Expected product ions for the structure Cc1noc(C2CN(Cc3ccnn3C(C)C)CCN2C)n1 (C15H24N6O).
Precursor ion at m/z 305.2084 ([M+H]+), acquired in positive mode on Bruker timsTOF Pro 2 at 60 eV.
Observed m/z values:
strong (>30%): 81.045
medium (5-30%): 98.085 111.092
weak (<5%): 83.061 97.076 123.092
